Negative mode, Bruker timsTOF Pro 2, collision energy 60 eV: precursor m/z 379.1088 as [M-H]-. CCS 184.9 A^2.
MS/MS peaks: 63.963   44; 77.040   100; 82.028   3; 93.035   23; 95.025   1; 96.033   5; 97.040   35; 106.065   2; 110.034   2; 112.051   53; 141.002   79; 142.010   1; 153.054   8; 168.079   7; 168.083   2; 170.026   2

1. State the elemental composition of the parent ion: C16H19N4O5S-
2. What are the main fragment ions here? 168.079 C7H10N3O2-; 141.002 C6H5O2S-; 97.040 C4H5N2O-; 77.040 C6H5-; 63.963 O2S-
3. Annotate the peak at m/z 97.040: C4H5N2O-
4. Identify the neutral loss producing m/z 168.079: C9H9NO3S
5. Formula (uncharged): C16H20N4O5S
6. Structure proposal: Cc1cc(NC(=O)CN(C)C(=O)CN(C)S(=O)(=O)c2ccccc2)no1
7. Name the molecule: N-(5-methyl-1,2-oxazol-3-yl)-2-[N-methyl-2-(N-methylbenzenesulfonamido)acetamido]acetamide
